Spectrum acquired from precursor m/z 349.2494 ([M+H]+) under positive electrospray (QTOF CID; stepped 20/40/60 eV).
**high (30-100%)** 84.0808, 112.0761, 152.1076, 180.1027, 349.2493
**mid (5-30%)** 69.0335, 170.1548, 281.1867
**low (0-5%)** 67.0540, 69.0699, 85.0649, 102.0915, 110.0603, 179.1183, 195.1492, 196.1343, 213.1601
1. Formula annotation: C20H32N2O3
2. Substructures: amide, piperidine
3. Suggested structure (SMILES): O=C(C1CC1)N1CCCC(C(=O)N(CC2CCCO2)C2CCCC2)C1
4. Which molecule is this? N-cyclopentyl-1-cyclopropanecarbonyl-N-[(oxolan-2-yl)methyl]piperidine-3-carboxamide
